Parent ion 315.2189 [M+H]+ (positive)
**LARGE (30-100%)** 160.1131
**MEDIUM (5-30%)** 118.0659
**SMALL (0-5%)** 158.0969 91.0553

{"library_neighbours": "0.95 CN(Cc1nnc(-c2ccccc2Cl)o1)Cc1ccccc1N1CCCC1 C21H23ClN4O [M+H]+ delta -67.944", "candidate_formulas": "C18H26N4O (+3.1 ppm), C18H34S2 (+4.6 ppm), C17H30O5 (+7.3 ppm); 13 CHNOPSFCl formulas within 10 ppm", "formula": "C18H26N4O", "diagnostic_ions": "91.0553 = benzyl/tropylium", "groups": "tertiary amine; aniline nitrogen; benzene ring; pyrrolidine", "smiles": "CCc1nnc(C(C)N(C)Cc2ccccc2N2CCCC2)o1", "instrument": "Bruker timsTOF Pro 2", "collision_energy": "40 eV", "ccs": "173.4"}
